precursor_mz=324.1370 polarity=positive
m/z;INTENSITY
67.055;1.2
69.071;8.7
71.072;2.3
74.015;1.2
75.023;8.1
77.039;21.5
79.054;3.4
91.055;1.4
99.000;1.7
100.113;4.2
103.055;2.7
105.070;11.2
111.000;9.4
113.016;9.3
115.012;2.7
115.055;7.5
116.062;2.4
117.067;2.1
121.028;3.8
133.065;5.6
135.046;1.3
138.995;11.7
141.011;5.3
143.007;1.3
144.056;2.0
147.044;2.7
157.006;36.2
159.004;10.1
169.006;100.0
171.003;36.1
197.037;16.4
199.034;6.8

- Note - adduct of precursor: [M+H]+
- Chemical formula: C17H22ClNO3
- Annotated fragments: 197.037 C10H10ClO2+; 169.006 C8H6ClO2+; 157.006 C7H6ClO2+; 138.995 C7H4ClO+; 113.016 C6H6Cl+; 111.000 C6H4Cl+; 105.070 C8H9+; 77.039 C6H5+
- Structure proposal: CC(C1CC1)N(C)C(=O)Cc1cc(Cl)c2c(c1)OCCCO2
- Instrument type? Bruker timsTOF Pro 2
- Energy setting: 60 eV
- Collision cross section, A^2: 180.5
